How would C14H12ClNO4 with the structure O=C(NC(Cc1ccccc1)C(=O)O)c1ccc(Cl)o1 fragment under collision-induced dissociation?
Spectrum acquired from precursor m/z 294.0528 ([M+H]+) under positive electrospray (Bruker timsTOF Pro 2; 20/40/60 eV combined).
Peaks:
72.984 / 15 [C3H2Cl+]
100.979 / 4 [C4H2ClO+]
103.055 / 2 [C8H7+]
105.034 / 2
120.081 / 5 [C8H10N+]
128.974 / 100 [C5H2ClO2+]
141.071 / 2
146.060 / 3 [C9H8NO+]
205.042 / 3
212.071 / 2 [C13H10NO2+]
248.048 / 43 [C13H11ClNO2+]
CCS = 158.6
